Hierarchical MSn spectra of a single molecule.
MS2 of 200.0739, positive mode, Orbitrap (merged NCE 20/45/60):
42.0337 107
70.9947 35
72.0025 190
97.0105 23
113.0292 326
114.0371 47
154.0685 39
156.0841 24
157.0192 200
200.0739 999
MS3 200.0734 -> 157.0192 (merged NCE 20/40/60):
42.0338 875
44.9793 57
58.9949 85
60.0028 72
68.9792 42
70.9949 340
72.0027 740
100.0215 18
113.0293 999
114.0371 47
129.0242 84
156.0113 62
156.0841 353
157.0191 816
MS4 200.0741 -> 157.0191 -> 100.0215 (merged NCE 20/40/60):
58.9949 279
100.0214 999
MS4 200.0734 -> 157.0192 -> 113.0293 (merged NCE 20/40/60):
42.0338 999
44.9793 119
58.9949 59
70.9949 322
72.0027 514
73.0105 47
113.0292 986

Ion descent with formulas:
C9H14NO2S+ -(C3H7)-> C6H7NO2S+ -(C2HO2)-> C4H6NS+
C9H14NO2S+ -(C3H7)-> C6H7NO2S+ -(CO2)-> C5H7NS+
What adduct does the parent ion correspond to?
[M+H]+
Which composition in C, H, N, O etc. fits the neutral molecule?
C9H13NO2S
Any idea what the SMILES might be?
Cc1nc(CC(C)C)c(C(=O)O)s1
